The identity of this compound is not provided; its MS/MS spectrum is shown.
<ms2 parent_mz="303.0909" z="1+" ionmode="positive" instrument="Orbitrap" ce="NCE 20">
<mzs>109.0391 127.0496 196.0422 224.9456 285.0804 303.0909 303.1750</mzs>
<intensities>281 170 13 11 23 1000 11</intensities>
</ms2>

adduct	[M+H]+
formula	C14H14N4O2S
groups	amide, methoxy, benzene ring, pyrazole, thiazole
smiles	COc1ccc(C)c2sc(NC(=O)c3ccn(C)n3)nc12
